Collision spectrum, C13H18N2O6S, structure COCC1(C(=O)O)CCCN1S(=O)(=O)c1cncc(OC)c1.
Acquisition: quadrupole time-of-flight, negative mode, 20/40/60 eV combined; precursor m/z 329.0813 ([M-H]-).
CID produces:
Product m/z	INTENSITY
93.021	0.364
108.045	0.454
159.092	0.069
172.007	1.000
189.103	0.055
253.065	0.061
329.081	0.153
